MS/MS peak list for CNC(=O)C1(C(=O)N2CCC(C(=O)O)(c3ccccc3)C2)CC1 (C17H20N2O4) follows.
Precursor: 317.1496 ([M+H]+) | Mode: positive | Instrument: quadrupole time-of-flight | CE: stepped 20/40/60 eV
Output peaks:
dominant (30-100%) at m/z 126.056 [C6H8NO2+] 144.082 [C10H10N+] 146.097 [C10H12N+] 240.103 [C15H14NO2+] 271.145 [C16H19N2O2+] 286.108 [C16H16NO4+] 317.150 [C17H21N2O4+].
intermediate (5-30%) at m/z 91.055 [C7H7+] 97.029 [C5H5O2+] 117.071 [C9H9+] 128.063 [C10H8+] 129.071 [C10H9+] 172.077 [C11H10NO+] 192.103 [C11H14NO2+] 218.082 [C12H12NO3+] 258.114 [C15H16NO3+].
